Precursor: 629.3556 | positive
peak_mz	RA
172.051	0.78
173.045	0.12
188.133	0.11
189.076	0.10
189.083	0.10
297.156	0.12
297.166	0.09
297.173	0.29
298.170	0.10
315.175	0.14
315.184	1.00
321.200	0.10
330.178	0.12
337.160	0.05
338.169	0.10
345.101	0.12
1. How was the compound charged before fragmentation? [2M+H]+
2. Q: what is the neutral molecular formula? C17H22N4O2
3. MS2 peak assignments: 315.184 C17H23N4O2+, 297.173 C17H21N4O+, 189.076 C9H9N4O+, 172.051 C9H6N3O+
4. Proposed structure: CC1(CNC(=O)c2cnn(-c3ccccc3)n2)CCCCC1O
5. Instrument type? Bruker timsTOF Pro 2
6. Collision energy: 20/40/60 eV combined
7. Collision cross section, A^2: 253.8
